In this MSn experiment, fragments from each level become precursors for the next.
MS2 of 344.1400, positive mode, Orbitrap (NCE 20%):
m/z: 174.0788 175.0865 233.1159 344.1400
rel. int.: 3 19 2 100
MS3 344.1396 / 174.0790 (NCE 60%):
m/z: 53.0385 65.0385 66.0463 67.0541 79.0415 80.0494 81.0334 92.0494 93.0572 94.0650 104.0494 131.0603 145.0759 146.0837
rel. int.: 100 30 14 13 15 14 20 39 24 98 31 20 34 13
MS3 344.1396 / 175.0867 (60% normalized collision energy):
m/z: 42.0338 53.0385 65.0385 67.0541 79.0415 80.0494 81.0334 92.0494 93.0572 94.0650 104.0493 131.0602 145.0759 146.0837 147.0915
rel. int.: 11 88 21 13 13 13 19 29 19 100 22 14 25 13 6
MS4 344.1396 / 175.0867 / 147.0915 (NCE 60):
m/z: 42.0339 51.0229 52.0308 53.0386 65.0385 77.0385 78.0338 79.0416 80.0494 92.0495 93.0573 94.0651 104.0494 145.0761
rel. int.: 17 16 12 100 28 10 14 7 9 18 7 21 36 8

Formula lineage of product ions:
C18H19FN3O3+, minus C8H9FNO2 gives C10H10N2O+
C18H19FN3O3+, minus C8H8FNO2 gives C10H11N2O+, minus CO gives C9H11N2+
- Which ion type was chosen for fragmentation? [M+H]+
- Which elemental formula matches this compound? C18H18FN3O3
- Connectivity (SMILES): c1coc(-c2cn(C)c(CCNC(=O)COc3ccc(F)cc3)n2)c1
